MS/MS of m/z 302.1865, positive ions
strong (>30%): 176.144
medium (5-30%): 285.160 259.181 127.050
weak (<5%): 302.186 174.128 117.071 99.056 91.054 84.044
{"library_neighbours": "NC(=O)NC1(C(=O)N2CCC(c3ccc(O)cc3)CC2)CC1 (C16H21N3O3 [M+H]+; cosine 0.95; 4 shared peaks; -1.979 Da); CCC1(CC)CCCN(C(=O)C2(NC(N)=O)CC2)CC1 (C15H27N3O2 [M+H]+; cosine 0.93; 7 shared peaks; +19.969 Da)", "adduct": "[M+H]+", "neutral_mass": "301.1790", "formula": "C17H23N3O2", "neutral_losses": "H3N (ammonia) to 285.160, CHNO (isocyanic acid) to 259.181", "rdbe": "8", "smiles": "NC(=O)NC1(C(=O)N2CCCC2CCc2ccccc2)CC1", "instrument": "Bruker timsTOF Pro 2", "collision_energy": "20 eV", "ccs": "167.1"}
